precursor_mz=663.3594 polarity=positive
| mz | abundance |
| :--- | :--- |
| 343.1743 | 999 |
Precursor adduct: [2M+Na]+
Neutral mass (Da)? 320.1848
Formula: C16H24N4O3
Assign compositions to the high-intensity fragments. 343.1743 C16H24N4NaO3+
MS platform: Bruker timsTOF Pro 2
Collision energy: 60 eV
Collision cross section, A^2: 254.6
